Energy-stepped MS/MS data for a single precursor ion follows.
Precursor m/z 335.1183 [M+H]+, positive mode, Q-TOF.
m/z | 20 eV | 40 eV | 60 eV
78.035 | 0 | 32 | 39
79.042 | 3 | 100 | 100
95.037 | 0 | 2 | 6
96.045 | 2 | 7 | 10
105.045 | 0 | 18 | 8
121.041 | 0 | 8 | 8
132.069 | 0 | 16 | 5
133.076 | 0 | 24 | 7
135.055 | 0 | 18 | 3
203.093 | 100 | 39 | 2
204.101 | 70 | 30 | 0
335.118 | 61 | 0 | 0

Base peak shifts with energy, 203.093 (C10H11N4O+) first, then 79.042 (C5H5N+) at the top of the ramp.
{"formula": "C15H18N4O3S", "smiles": "C#CCCCS(=O)(=O)Nc1c(C)nn(C)c1Oc1cccnc1", "name": "N-[1,3-dimethyl-5-(pyridin-3-yloxy)-1H-pyrazol-4-yl]pent-4-yne-1-sulfonamide"}
